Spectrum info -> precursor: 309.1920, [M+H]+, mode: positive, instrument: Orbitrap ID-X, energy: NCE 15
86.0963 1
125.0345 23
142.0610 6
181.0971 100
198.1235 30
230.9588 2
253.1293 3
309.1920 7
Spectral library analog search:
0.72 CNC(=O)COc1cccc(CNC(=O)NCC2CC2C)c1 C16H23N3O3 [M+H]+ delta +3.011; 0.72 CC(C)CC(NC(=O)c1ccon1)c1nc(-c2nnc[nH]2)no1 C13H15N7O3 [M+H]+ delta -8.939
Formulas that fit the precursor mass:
C15H24N4O3 (-0.4 ppm), C15H32O2S2 (+1.1 ppm), C10H25ClN8O (+2.4 ppm), C9H25N8O2P (+3.0 ppm), C14H28O7 (+4.0 ppm); 7 CHNOPSFCl formulas within 5 ppm
Neutral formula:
C15H24N4O3
Unsaturation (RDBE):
6
Functional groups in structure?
urea; pyrimidine
Output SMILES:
CC(C)(C)n1cc(CNC(=O)NCC2CCC2)c(=O)[nH]c1=O
